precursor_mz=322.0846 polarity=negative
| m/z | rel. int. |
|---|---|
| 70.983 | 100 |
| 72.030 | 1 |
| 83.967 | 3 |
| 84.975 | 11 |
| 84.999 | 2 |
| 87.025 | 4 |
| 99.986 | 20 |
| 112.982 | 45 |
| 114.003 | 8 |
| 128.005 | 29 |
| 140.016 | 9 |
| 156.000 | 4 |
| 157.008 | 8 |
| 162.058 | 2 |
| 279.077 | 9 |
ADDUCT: [M-H]-
CANDIDATE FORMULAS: C10H10F5N7 (+0.3 ppm), C12H16F3N3O2S (+1.1 ppm), C10H13N9O2S (+1.8 ppm); 63 CHNOPSFCl formulas within 10 ppm
FORMULA: C12H16F3N3O2S
SMILES: CN(C(=O)c1csc(=O)[nH]1)C1CCN(CC(F)(F)F)CC1
INSTRUMENT: Bruker timsTOF Pro 2
COLLISION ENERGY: 60 eV
CCS: 173.3
